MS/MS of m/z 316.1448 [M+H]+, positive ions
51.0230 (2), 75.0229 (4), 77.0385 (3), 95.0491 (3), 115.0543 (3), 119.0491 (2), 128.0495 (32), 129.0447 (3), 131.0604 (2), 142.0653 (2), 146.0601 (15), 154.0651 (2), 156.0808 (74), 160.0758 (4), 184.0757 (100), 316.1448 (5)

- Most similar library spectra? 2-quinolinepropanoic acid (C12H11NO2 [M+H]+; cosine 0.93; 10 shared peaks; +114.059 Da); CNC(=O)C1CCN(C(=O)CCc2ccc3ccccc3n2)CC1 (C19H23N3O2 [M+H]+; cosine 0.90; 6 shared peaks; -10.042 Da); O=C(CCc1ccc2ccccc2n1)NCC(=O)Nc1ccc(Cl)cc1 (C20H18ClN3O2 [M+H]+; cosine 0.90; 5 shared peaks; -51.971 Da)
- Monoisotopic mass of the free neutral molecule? 315.1372
- Deduce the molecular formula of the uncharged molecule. C20H17N3O
- Report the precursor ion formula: C20H18N3O+
- MS2 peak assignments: 184.0757 C12H10NO+; 156.0808 C11H10N+; 128.0495 C9H6N+
- Structure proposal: [nH]1ccc2cccc(NC(=O)CCc3ccc4ccccc4n3)c12
- Instrument: Orbitrap ID-X, MSn scans merged into one pseudo-MS2
- Collision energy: NCE 20/30/40/60 merged
